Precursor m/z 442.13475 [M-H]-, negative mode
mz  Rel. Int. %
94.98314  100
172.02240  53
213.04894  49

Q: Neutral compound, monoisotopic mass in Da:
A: 443.1416
Q: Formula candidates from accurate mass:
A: C24H21N5O2S (+1.0 ppm), C16H22F5N5O2S (+1.3 ppm), C21H22FN5O3S (-1.6 ppm), C12H29F3N5O3PS2 (+4.2 ppm); 111 CHNOPSFCl formulas within 5 ppm
Q: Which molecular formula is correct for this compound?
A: C24H21N5O2S
Q: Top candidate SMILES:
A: Cc1nn(-c2ccccc2)c2sc(C(=O)Nc3c(C)n(C)n(-c4ccccc4)c3=O)cc12
Q: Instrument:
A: Orbitrap ID-X
Q: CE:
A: NCE 60
